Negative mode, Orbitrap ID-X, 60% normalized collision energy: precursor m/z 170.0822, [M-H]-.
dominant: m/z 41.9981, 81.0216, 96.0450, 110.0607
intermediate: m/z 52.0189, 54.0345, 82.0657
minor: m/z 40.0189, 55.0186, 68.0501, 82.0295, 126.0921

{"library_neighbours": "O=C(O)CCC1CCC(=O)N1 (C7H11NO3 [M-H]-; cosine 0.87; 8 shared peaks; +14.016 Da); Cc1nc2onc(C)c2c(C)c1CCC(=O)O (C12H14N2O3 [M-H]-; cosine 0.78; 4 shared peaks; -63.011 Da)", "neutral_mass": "171.0895", "formula": "C8H13NO3", "neutral_losses": "C2H4O2 (acetic acid) to 110.0607", "smiles": "CC1(CCC(=O)O)CCC(=O)N1"}
